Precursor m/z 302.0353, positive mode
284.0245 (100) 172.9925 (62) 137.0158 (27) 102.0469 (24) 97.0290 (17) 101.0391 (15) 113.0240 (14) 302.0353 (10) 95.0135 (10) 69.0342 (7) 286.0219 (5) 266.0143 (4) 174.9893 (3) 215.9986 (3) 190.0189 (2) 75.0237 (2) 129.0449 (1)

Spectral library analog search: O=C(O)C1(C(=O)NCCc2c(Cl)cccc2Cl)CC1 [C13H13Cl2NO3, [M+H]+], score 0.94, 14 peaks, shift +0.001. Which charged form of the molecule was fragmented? [M+H]+. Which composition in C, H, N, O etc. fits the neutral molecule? C13H13Cl2NO3. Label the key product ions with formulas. 284.0245 C13H12Cl2NO2+; 172.9925 C8H7Cl2+; 137.0158 C8H6Cl+; 102.0469 C8H6+; 97.0290 C5H5O2+. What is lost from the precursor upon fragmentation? H2O (water) to 284.0245. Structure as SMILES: O=C(O)C1(C(=O)NCCc2ccc(Cl)cc2Cl)CC1. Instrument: Bruker timsTOF Pro 2. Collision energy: stepped 20/40/60 eV. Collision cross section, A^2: 164.3.
